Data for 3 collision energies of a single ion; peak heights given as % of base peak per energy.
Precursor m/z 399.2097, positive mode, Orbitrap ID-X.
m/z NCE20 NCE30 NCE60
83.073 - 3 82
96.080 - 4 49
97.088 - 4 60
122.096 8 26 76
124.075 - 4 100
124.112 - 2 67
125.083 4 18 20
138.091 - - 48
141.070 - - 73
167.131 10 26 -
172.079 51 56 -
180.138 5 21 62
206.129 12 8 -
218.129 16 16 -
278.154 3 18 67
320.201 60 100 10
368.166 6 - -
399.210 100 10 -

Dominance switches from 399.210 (C23H31N2O2S+) to 124.075 (C7H10NO+) across the collision energy range.
{"adduct": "[M+H]+", "fragments": "320.201 C22H26NO+, 278.154 C19H20NO+, 180.138 C11H18NO+, 172.079 C8H14NOS+, 167.131 C10H17NO+, 141.070 C11H9+, 138.091 C8H12NO+, 125.083 C7H11NO+", "formula": "C23H30N2O2S", "smiles": "CN=S1(=O)CCCC2(CCCN2C(=O)CCCc2ccc3ccccc3c2)C1"}
